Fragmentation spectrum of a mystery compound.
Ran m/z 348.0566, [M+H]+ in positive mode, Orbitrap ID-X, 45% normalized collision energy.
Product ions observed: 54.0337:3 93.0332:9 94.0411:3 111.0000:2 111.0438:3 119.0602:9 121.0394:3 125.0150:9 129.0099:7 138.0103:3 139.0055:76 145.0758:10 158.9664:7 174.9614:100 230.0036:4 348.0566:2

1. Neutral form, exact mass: 347.0495
2. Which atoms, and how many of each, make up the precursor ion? C16H15ClN3O2S+
3. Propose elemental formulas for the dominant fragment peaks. 174.9614 C6H4ClO2S+, 145.0758 C9H9N2+, 119.0602 C7H7N2+
4. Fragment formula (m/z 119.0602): C7H7N2+
5. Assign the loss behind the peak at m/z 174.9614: C10H11N3
6. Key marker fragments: 125.0150 = chlorobenzyl
7. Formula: C16H14ClN3O2S
8. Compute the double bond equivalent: 11
9. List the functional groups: sulfonamide; benzene ring; imidazole; aryl chloride
10. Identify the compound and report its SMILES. c1cccc(S(=O)(=O)N2CC(n3cnc4ccccc43)C2)c1Cl
